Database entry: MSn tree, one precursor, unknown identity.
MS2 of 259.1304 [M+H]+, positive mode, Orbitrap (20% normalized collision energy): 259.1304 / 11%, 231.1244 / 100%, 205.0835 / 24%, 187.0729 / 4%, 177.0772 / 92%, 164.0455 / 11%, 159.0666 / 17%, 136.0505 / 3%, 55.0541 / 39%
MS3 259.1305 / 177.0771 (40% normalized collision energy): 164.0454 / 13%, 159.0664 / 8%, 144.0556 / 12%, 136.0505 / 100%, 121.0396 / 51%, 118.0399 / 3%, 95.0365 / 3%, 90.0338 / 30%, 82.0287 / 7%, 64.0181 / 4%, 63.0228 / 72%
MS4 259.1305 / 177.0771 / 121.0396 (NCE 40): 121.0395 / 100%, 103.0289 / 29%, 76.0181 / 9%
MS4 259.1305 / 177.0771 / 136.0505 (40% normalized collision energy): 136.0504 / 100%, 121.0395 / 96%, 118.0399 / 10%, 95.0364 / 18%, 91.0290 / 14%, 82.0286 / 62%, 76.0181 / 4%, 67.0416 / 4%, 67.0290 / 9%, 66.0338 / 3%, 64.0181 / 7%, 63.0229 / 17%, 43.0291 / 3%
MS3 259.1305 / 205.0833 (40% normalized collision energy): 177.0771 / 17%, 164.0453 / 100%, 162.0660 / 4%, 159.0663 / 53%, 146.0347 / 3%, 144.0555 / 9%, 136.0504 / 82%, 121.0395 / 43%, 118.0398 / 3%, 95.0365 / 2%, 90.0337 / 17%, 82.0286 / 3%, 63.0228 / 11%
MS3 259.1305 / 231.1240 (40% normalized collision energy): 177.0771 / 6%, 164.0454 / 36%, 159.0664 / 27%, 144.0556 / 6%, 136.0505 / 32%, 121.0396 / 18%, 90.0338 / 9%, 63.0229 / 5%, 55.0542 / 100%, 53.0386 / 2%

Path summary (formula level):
C12H15N6O+, minus C4H6 gives C8H9N6O+
C12H15N6O+, minus N2 gives C12H15N4O+
Formula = C12H14N6O
Smiles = CN(C(=O)c1ccc(-c2nn[nH]n2)cn1)C1CCC1
